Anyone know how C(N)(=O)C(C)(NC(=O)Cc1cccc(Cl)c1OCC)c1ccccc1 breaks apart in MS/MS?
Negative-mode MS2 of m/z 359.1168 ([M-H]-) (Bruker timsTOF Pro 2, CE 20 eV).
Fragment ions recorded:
140.0031 [5] C7H5ClO-; 169.0422 [10] C9H10ClO-; 189.0673 [3] C10H9N2O2-; 195.0221 [3] C10H8ClO2-; 270.0696 [10] C16H13ClNO-; 287.0723 [100]; 316.1117 [74] C18H19ClNO2-; 359.1160 [6] C19H20ClN2O3-
Collision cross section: 182.6
